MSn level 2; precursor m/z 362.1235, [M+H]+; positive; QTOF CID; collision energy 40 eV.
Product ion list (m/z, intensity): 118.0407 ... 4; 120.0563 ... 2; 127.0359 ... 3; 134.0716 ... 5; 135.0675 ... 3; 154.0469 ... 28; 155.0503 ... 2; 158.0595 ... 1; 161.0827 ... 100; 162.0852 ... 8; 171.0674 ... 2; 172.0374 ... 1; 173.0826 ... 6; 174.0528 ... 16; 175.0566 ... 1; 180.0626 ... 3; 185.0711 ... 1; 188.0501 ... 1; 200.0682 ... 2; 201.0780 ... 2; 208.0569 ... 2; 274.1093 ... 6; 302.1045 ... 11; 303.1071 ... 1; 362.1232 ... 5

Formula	C17H14F3N5O
Smiles	O=C1C(Nc2ncnc3[nH]ccc23)CCN1c1ccccc1C(F)(F)F
